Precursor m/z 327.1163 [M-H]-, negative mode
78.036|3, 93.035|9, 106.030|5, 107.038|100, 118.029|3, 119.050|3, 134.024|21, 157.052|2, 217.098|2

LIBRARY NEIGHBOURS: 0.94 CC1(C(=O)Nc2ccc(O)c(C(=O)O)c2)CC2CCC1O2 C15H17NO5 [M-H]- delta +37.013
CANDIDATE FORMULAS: C15H18F2N2O4 (+0.3 ppm), C19H21O3P (+2.3 ppm), C13H20N4O4S (+9.3 ppm), C12H22F2N2O4S (-9.9 ppm); 61 CHNOPSFCl formulas within 10 ppm
FORMULA: C15H18F2N2O4
SMILES: O=C(O)c1cc(NC(=O)C2CCN(CC(F)F)CC2)ccc1O
INSTRUMENT: Bruker timsTOF Pro 2
COLLISION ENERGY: 60 eV
CCS: 178.0
